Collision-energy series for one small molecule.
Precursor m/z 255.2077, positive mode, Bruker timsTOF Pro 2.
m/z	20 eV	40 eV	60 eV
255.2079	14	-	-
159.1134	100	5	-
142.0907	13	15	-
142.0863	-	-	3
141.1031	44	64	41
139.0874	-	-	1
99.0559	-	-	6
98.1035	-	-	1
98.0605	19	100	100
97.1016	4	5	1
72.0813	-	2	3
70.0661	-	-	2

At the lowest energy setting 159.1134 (C7H15N2O2+) is the base peak; at the highest, 98.0605 (C5H8NO+) is.
Ion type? [M+H]+. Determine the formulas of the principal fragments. 159.1134 C7H15N2O2+; 141.1031 C7H13N2O+; 98.0605 C5H8NO+. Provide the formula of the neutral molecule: C14H26N2O2. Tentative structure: CC1CCCCC1OCCNC(=O)N1CCCC1.
